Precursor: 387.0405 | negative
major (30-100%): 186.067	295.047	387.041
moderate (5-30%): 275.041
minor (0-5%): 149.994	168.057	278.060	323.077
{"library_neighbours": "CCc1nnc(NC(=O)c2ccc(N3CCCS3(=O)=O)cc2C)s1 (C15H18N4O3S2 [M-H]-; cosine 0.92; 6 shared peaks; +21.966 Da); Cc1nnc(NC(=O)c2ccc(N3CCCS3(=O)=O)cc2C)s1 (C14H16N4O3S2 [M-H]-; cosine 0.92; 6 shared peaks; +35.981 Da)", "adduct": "[M-H]-", "neutral_mass": "388.0475", "candidate_formulas": "C14H14F2N4O3S2 (+0.6 ppm), C25H9FN2S (+1.9 ppm), C14H10Cl2N10 (+2.8 ppm), C23H13ClO4 (-6.3 ppm); 227 CHNOPSFCl formulas within 10 ppm", "formula": "C14H14F2N4O3S2", "precursor_ion": "C14H13F2N4O3S2-", "fragments": "295.047 C12H9F2N4OS-; 275.041 C12H8FN4OS-", "name": "N-[5-(difluoromethyl)-1,3,4-thiadiazol-2-yl]-4-(1,1-dioxo-1lambda6,2-thiazolidin-2-yl)-2-methylbenzamide", "smiles": "Cc1cc(N2CCCS2(=O)=O)ccc1C(=O)Nc1nnc(C(F)F)s1", "instrument": "Bruker timsTOF Pro 2", "collision_energy": "stepped 20/40/60 eV", "ccs": "191.9"}
